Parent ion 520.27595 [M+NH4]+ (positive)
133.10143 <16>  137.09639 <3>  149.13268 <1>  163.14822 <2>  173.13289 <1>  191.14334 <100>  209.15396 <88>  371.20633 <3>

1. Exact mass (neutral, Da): 502.2414
2. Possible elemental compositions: C24H38O11 (+1.4 ppm), C14H35F5N10S2 (+2.7 ppm), C21H42Cl2FN4O2P (+2.9 ppm), C20H36FN8O2PS (+3.5 ppm), C20H37ClF6N2O3 (+4.8 ppm); 120 CHNOPSFCl formulas within 5 ppm
3. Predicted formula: C24H38O11
4. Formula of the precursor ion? C24H42NO11+
5. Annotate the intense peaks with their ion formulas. 209.15396 C13H21O2+; 191.14334 C13H19O+; 137.09639 C9H13O+; 133.10143 C10H13+
6. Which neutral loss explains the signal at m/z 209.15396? C11H21NO9
7. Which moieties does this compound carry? ketone; alcohol; glycoside
8. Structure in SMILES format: CC1=CC(=O)CC(C)(C)C1C=CC(C)OC1OC(CO)C(O)C(O)C1OC1OCC(O)(CO)C1O
9. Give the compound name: Salvionoside B
10. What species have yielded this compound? Trifolium alexandrinum
11. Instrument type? Orbitrap ID-X
12. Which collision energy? NCE 20%
